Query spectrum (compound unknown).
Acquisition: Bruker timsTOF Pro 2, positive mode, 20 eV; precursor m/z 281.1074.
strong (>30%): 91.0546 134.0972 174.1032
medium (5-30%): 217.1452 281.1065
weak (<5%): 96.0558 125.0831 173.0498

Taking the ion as [M+H]+, the neutral mass is 281.1074 - 1.0073 = 280.1001 Da.
Of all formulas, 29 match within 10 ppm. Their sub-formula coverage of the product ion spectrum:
C9H17FN4O3S -1.5 ppm, 100%
C10H10F2N8 +1.7 ppm, 93%
C7H11F3N8O -2.4 ppm, 93%
C12H16N4O2S +2.6 ppm, 100%
C10H21N2O3PS -3.3 ppm, 100%
Tied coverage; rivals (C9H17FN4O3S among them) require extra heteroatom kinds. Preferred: C12H16N4O2S, +2.6 ppm, RDBE 7.
Can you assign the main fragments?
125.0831 C5H9N4+, loss of C7H8O2S
91.0546 C7H7+, loss of C5H10N4O2S; benzyl/tropylium
Compound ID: N-methyl-N-[(1-methyl-1H-1,2,4-triazol-5-yl)methyl]-1-phenylmethanesulfonamide; molecular formula C12H16N4O2S; SMILES CN(Cc1ncnn1C)S(=O)(=O)Cc1ccccc1
